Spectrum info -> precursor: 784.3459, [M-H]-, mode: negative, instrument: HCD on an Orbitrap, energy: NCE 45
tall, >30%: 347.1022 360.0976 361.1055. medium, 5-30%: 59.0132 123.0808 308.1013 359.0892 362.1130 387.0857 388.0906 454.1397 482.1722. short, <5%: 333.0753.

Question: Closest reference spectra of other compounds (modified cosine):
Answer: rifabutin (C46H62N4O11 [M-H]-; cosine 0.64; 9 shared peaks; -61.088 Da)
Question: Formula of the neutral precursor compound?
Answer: C43H51N3O11
Question: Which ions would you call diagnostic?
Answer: 59.0132 = acetate or sugar cross-ring ion
Question: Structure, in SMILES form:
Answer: COC1C=COC2(C)Oc3c(C)c(O)c4c(O)c(c5c(nc6cc(C)ccn65)c4c3C2=O)NC(=O)C(C)=CC=CC(C)C(O)C(C)C(O)C(C)C(OC(C)=O)C1C
Question: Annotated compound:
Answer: Rifaximin
